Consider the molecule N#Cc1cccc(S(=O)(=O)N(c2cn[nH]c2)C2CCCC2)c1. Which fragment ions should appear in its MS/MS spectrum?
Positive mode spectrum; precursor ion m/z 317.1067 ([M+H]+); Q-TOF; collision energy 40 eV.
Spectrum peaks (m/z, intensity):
mz,intensity,formula
68.0377,7,C3H4N2+
69.0453,3,C3H5N2+
82.0405,44,C3H4N3+
83.0483,39,
94.0406,3,C4H4N3+
95.0610,13,
102.0344,8,C7H4N+
108.0561,3,C5H6N3+
109.0637,3,
122.0718,100,C6H8N3+
123.0918,4,
136.0874,3,C7H10N3+
150.0015,4,C7H4NOS+
150.1030,12,C8H12N3+
151.1106,4,
249.0445,15,C10H9N4O2S+
Ion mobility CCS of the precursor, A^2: 181.7
